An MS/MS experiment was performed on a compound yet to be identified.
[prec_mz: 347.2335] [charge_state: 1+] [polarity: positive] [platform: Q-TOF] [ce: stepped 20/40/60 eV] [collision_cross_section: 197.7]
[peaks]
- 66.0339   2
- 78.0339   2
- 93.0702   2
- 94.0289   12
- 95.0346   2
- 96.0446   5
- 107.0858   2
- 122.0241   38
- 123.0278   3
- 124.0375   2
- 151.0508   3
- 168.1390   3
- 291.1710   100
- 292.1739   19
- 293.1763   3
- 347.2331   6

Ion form [M+H]+; neutral M computed as 347.2335 - 1.0073 = 346.2262.
20 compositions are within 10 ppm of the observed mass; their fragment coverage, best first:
C20H30N2O3 +1.7 ppm, 86%
C14H31N6O2P +4.7 ppm, 65%
C15H31ClN6O +4.1 ppm, 59%
C20H30N2O3 (+1.7 ppm, RDBE 7) gives the best fit to the product ions.
Interpretation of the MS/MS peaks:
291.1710 C16H23N2O3+, loss of C4H8
168.1390 C10H18NO+, loss of C10H13NO2
122.0241 C6H4NO2+, loss of C14H27NO
96.0446 C5H6NO+, loss of C15H25NO2
94.0289 C5H4NO+, loss of C15H27NO2
Putative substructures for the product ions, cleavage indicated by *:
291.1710 *Oc1cc(C(=O)N2CCC(C3CCOCC3)CC2)ccn1
168.1390 *N1CCC(C2CCOCC2)CC1
122.0241 *Oc1cc(C(*)=O)ccn1
96.0446 *Oc1cc(*)ccn1
Taken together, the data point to CCC(C)Oc1cc(C(=O)N2CCC(C3CCOCC3)CC2)ccn1 (C20H30N2O3).
